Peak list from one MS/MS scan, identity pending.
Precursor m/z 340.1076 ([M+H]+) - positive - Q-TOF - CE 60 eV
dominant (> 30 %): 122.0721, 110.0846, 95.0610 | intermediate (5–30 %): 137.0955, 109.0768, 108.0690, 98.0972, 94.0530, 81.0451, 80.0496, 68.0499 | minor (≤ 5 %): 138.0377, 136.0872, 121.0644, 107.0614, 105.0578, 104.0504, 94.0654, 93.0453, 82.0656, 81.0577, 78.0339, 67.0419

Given [M+H]+, one obtains M = 340.1076 - 1.0073 = 339.1003 Da.
Of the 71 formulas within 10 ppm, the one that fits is C13H17N5O4S (+0.6 ppm, RDBE 8).
Observed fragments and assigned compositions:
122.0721 C6H8N3+, loss of C7H10N2O4S
109.0768 C6H9N2+, loss of C7H9N3O4S
108.0690 C6H8N2+, loss of C7H10N3O4S
107.0614 C6H7N2+, loss of C7H11N3O4S
95.0610 C5H7N2+, loss of C8H11N3O4S
94.0530 C5H6N2+, loss of C8H12N3O4S
93.0453 C5H5N2+, loss of C8H13N3O4S
81.0451 C4H5N2+, loss of C9H13N3O4S
80.0496 C5H6N+, loss of C8H12N4O4S
Assign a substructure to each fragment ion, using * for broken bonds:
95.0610 *Nc1ccc(*)nc1
94.0530 *Nc1ccc(*)nc1
93.0453 *Nc1ccc(*)nc1
80.0496 *c1ccc(*)nc1
Answer: C13H17N5O4S, CN(C)c1ccc(NS(=O)(=O)c2cn(C)c(=O)n(C)c2=O)cn1
